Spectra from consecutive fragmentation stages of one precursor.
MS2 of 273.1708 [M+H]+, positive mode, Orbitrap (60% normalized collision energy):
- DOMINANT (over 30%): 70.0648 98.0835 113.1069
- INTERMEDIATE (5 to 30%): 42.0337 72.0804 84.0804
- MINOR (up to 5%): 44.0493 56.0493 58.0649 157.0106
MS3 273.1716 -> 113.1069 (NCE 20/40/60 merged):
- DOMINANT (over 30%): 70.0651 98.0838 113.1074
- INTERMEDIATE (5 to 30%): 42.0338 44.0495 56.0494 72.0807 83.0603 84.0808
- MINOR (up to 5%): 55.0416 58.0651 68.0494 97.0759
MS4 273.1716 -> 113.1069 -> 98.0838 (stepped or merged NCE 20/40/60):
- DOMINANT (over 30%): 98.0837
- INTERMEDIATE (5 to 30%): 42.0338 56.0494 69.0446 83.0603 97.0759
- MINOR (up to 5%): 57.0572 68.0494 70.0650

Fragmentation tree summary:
C15H21N4O+ -(C9H8N2O)-> C6H13N2+ -(CH3)-> C5H10N2+
1. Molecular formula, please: C15H20N4O
2. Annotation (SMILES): CC1CN(Cc2nc(Cc3ccccc3)no2)CCN1
